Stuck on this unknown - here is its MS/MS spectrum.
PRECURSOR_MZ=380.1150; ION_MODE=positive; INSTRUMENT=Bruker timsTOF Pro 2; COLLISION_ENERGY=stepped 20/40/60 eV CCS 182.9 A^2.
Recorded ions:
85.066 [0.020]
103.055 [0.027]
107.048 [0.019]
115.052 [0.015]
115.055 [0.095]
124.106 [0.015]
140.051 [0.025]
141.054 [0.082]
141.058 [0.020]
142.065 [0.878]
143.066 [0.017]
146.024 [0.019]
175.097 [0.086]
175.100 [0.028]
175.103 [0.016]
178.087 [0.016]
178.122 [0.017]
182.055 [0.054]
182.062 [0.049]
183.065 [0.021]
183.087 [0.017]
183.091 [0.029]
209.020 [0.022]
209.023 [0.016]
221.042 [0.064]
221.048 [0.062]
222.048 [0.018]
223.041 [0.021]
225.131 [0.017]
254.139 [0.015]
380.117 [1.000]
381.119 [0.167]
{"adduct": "[M+Na]+", "precursor_ion": "C17H19N5NaO2S+", "formula": "C17H19N5O2S", "groups": "sulfonamide, benzene ring, pyridine", "smiles": "Cc1nc2n(n1)CCCC2NS(=O)(=O)Cc1cccc2cccnc12"}
